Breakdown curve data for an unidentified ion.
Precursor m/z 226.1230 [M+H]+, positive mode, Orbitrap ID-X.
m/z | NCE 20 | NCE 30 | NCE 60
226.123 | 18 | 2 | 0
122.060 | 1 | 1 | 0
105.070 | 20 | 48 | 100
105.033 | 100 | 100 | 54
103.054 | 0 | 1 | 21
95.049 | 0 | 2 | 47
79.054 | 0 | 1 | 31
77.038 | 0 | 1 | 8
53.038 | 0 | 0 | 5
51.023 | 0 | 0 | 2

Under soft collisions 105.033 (C7H5O+) leads; under hard collisions 105.070 (C8H9+) leads.
FRAGMENTS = 105.070 C8H9+, 105.033 C7H5O+, 103.054 C8H7+, 79.054 C6H7+
FORMULA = C15H15NO
CLASS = Benzenoids / Benzene and substituted derivatives
SMILES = c1ccc(CCNC(=O)c2ccccc2)cc1
NAME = N-phenethylbenzamide
